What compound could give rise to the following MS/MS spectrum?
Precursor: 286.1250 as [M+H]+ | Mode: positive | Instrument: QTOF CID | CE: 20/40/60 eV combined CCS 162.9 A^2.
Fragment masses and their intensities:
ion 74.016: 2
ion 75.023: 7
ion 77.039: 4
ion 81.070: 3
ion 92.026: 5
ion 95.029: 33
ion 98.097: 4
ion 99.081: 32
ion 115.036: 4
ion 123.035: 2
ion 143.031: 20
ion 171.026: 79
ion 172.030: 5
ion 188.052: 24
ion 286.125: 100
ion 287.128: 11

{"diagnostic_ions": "77.039 = phenyl", "formula": "C14H17F2NO3", "rdbe": "6", "smiles": "CC1OCCC1(C)NC(=O)c1cccc(OC(F)F)c1"}
